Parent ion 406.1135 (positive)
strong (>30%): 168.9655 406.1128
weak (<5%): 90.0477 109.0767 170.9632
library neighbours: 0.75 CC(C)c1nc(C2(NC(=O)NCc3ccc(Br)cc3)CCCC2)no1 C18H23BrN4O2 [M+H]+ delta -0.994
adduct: [M+H]+
formula: C19H24BrN3O2
precursor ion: C19H25BrN3O2+
rdbe: 9
smiles: CCN(Cc1cccc(Br)c1)C(=O)C1CCOC1c1cnn(C)c1C
instrument: Bruker timsTOF Pro 2
collision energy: stepped 20/40/60 eV
ccs: 181.1
